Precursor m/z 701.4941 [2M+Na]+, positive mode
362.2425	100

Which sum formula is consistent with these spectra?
C18H33N3O3
Write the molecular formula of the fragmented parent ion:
C36H66N6NaO6+
From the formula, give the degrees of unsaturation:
4
Instrument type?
Bruker timsTOF Pro 2
Collision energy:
40 eV
CCS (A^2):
268.3
